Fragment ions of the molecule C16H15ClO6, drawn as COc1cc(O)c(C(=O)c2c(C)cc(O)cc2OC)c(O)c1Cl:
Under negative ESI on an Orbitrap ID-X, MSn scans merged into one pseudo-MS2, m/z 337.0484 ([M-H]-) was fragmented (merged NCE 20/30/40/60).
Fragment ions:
[49.0082, 6]; [98.9644, 3]; [105.0346, 5] <C7H5O->; [127.9672, 4] <C5HClO2->; [128.9750, 3] <C5H2ClO2->; [130.9906, 4] <C5H4ClO2->; [142.0424, 7]; [169.0295, 6]; [170.0373, 23]; [183.0448, 8]; [183.9566, 10] <C7HClO4->; [198.0318, 42]; [198.9799, 13] <C8H4ClO4->; [226.0265, 14]; [239.0341, 13] <C14H7O4->; [260.9948, 5] <C13H6ClO4->; [262.0026, 12] <C13H7ClO4->; [289.9973, 100] <C14H7ClO5->; [305.0206, 78]; [337.0470, 4] <C16H14ClO6->
